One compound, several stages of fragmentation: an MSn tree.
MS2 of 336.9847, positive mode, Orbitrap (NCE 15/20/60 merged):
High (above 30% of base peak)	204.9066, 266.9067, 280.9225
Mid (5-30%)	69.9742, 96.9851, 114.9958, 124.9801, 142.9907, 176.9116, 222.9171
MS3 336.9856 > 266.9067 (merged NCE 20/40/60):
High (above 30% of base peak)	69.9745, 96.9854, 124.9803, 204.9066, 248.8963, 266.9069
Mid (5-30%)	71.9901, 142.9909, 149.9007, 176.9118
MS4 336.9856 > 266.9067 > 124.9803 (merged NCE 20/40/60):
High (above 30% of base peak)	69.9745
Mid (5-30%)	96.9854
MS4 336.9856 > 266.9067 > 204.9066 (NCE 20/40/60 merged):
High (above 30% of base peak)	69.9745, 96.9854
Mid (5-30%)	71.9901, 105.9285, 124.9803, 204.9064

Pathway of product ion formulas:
C10H14BrN2O4S+ -(C5H10)-> C5H4BrN2O4S+ -(CH3BrO3)-> C4HN2OS+
C10H14BrN2O4S+ -(C5H10)-> C5H4BrN2O4S+ -(CH2O3)-> C4H2BrN2OS+
adduct	[M+H]+
formula	C10H13BrN2O4S
class	Thiazoles
smiles	COC(=O)c1nc(NC(=O)OC(C)(C)C)sc1Br
